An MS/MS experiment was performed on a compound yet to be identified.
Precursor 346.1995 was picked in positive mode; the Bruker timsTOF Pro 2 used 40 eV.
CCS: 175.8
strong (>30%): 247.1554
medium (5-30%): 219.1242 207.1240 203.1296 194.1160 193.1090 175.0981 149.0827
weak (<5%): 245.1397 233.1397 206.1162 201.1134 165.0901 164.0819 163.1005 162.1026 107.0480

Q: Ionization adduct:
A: [M+H]+
Q: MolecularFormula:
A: C16H23N7O2
Q: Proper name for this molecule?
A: (1-{1-[2-(morpholin-4-yl)pyrimidin-4-yl]piperidin-3-yl}-1H-1,2,3-triazol-4-yl)methanol
Q: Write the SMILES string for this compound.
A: C1CC(n2cc(CO)nn2)CN(c2ccnc(N3CCOCC3)n2)C1
